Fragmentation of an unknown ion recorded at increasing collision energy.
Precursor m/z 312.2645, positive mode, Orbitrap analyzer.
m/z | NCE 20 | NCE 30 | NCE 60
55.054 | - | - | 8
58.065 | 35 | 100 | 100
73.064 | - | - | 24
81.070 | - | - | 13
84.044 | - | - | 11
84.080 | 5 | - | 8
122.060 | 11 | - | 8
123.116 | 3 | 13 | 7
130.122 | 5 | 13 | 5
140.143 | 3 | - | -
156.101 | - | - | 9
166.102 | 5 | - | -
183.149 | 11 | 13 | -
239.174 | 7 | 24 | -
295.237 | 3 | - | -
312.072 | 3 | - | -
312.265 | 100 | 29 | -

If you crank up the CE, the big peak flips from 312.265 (C17H34N3O2+) to 58.065 (C3H8N+).
{"adduct": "[M+H]+", "fragments": "239.174 C13H23N2O2+; 183.149 C10H19N2O+; 130.122 C7H16NO+; 123.116 C9H15+; 122.060 C7H8NO+; 84.044 C4H6NO+; 81.070 C6H9+; 73.064 C4H9O+", "formula": "C17H33N3O2", "smiles": "CC1CN(C(=O)NC2CC(C)(C)NC(C)(C)C2)CC(C)(C)O1"}
